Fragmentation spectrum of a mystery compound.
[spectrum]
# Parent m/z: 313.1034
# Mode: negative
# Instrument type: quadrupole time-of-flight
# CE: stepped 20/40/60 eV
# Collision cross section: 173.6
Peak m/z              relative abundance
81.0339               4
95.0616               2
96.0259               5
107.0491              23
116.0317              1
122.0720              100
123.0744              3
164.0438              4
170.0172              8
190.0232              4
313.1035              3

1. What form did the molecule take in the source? [M-H]-
2. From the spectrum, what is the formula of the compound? C12H13F3N6O
3. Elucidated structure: CCc1ncc(NC(=O)Nc2ccn(CC(F)(F)F)n2)cn1
